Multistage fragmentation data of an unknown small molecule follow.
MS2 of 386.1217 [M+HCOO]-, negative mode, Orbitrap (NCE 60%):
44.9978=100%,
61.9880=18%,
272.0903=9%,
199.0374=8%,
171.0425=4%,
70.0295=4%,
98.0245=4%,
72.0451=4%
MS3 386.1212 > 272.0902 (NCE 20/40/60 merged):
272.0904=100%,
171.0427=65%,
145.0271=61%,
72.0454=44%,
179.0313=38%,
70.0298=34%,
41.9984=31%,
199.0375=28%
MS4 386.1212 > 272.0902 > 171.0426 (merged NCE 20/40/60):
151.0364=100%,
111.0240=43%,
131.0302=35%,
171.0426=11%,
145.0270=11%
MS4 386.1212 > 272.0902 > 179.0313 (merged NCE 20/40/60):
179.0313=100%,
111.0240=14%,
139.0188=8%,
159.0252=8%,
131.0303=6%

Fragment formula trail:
C18H19F3NO5- -(C5H6O3)-> C13H13F3NO2- -(C4H7NO2)-> C9H6F3-
C18H19F3NO5- -(C5H6O3)-> C13H13F3NO2- -(C3H8FNO)-> C10H5F2O-
{"formula": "C17H18F3NO3", "smiles": "CC(O)(CNC(=O)CCc1ccc(C(F)(F)F)cc1)c1ccco1"}
